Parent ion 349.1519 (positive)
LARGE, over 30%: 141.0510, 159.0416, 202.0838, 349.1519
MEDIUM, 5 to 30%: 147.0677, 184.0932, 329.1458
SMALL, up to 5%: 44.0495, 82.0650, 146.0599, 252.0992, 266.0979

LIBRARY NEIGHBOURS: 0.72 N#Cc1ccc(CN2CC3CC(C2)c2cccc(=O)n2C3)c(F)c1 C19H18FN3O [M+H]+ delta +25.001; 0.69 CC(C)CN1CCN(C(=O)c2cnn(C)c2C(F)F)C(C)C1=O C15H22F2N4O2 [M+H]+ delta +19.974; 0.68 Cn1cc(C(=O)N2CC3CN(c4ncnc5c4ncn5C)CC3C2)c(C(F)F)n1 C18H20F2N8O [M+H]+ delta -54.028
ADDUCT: [M+H]+
NEUTRAL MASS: 348.1449
FORMULA: C19H19F3N2O
FRAGMENTS: 202.0838 C10H11F3N+, 159.0416 C8H6F3+, 141.0510 C8H7F2+
SMILES: O=c1cccc2n1CC1CC2CN(Cc2cccc(C(F)(F)F)c2)C1
INSTRUMENT: Orbitrap ID-X
COLLISION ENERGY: NCE 45%
